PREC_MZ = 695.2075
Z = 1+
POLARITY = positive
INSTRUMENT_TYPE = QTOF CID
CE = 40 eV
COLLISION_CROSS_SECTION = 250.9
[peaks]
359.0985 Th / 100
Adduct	[2M+Na]+
Neutral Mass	336.1086
Formula	C17H15F3N2O2
Precursor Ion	C34H30F6N4NaO4+
